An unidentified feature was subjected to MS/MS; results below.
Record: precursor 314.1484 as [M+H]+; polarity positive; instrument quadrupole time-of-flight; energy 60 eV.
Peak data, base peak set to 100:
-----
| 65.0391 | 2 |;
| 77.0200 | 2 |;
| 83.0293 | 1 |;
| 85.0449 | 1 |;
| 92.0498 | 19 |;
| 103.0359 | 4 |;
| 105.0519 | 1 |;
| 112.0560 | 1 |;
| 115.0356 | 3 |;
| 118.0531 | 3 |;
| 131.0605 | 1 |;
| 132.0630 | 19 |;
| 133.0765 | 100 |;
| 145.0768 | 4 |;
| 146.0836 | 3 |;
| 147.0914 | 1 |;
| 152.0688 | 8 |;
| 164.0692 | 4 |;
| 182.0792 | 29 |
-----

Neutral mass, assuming [M+H]+: 314.1484 - 1.0073 = 313.1411 Da.
Taking C15H18F3N3O from the 34 candidates at 10 ppm (+3.0 ppm error, RDBE 7).
Annotated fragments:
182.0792 C7H11F3NO+, loss of C8H8N2
152.0688 C6H9F3N+, loss of C9H10N2O
133.0765 C8H9N2+, loss of C7H10F3NO
132.0630 C6H8F2N+, loss of C9H11FN2O
92.0498 C6H6N+, loss of C9H13F3N2O
These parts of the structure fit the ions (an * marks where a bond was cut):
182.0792 *CN1CCC(O)(C(F)(F)F)CC1
152.0688 *N1CCC(*)(C(F)(F)F)CC1
133.0765 *c1cnc2c(C)cccn12
So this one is 1-({8-methylimidazo[1,2-a]pyridin-3-yl}methyl)-4-(trifluoromethyl)piperidin-4-ol, C15H18F3N3O, with SMILES Cc1cccn2c(CN3CCC(O)(C(F)(F)F)CC3)cnc12.
